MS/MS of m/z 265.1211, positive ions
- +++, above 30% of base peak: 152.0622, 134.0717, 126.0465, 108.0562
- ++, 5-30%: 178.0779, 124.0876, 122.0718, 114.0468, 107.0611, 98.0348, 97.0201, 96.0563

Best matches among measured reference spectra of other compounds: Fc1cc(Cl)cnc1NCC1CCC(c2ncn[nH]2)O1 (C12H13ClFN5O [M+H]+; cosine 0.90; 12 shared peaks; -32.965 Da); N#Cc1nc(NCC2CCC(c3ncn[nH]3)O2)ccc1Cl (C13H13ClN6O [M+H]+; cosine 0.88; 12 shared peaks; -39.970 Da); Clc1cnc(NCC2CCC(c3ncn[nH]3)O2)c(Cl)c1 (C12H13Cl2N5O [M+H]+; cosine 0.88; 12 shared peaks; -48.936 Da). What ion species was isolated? [M+H]+. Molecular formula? C11H13FN6O. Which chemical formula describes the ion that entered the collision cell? C11H14FN6O+. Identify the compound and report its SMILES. Fc1cnc(NCC2CCC(c3ncn[nH]3)O2)nc1. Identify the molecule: 5-fluoro-N-{[(2R,5S)-5-(1H-1,2,4-triazol-5-yl)oxolan-2-yl]methyl}pyrimidin-2-amine. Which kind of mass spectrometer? Bruker timsTOF Pro 2. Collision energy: 40 eV. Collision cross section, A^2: 153.2.
